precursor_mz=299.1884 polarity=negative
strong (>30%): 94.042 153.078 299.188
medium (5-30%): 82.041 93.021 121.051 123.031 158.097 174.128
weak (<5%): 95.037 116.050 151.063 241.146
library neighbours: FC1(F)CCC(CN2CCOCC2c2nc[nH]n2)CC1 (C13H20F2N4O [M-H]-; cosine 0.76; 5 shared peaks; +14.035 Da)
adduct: [M-H]-
candidate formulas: C9H26ClFN8 (+1.3 ppm), C17H24N4O (+2.2 ppm), C12H24F4N4 (+6.6 ppm), C16H28O5 (+6.7 ppm); 11 CHNOPSFCl formulas within 10 ppm
formula: C17H24N4O
fragments: 153.078 C6H9N4O-, 94.042 C4H4N3-, 93.021 C3HN4-
smiles: [nH]1cnc(C2COCCN2Cc2ccccc2CC(C)C)n1
instrument: Bruker timsTOF Pro 2
collision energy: 40 eV
ccs: 171.8
